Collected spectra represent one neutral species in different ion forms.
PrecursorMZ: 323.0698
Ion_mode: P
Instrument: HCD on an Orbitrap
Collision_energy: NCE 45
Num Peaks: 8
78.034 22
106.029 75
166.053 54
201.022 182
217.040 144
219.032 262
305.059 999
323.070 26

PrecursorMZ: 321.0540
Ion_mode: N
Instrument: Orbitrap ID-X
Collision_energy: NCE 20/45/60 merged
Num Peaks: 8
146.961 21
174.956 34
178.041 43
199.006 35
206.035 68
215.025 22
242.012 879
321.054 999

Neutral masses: 322.0625 from 323.0698 as [M+H]+; 322.0613 from 321.0540 as [M-H]-.
1. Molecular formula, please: C17H11ClN4O
2. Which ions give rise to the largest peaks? from the [M-H]- precursor, 242.012 C12H5ClN3O-; 206.035 C12H4N3O-; 199.006 C11H4ClN2-; 178.041 C11H4N3-
3. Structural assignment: O=C(Nc1cc(Cl)cc2c1[nH]c1cnccc12)c1cccnc1
